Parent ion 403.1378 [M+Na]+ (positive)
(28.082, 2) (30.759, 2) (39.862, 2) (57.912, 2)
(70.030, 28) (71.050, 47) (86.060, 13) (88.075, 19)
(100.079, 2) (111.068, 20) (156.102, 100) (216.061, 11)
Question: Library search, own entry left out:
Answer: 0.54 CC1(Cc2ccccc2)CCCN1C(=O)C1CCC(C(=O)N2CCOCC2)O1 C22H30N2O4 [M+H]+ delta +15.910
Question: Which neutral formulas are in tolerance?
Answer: C20H20N4O4 (+0.3 ppm), C10H26FN4O8P (+3.6 ppm), C15H20F4N4O3 (+3.8 ppm); 106 CHNOPSFCl formulas within 10 ppm
Question: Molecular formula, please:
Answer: C20H20N4O4
Question: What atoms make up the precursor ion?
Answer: C20H20N4NaO4+
Question: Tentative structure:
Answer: O=C(C1CCC(c2nc(-c3nccc4ccccc34)no2)O1)N1CCOCC1
Question: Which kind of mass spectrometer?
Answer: Bruker timsTOF Pro 2
Question: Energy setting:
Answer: 60 eV
Question: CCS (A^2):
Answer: 194.5
